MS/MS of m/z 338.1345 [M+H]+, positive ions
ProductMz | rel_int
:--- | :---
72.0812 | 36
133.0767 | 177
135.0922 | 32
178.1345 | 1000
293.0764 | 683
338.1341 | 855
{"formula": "C16H20FN3O2S", "fragments": "293.0764 C14H14FN2O2S+; 135.0922 C8H11N2+; 72.0812 C4H10N+", "neutral_losses": "C2H7N (dimethylamine or ethylamine) to 293.0764", "groups": "tertiary amine, sulfonamide, benzene ring, pyridine, aryl fluoride", "name": "N-[2-(dimethylamino)ethyl]-3-fluoro-N-[(pyridin-2-yl)methyl]benzene-1-sulfonamide", "smiles": "CN(C)CCN(Cc1ccccn1)S(=O)(=O)c1cccc(F)c1", "instrument": "Bruker timsTOF Pro 2", "collision_energy": "20 eV", "ccs": "172.0"}
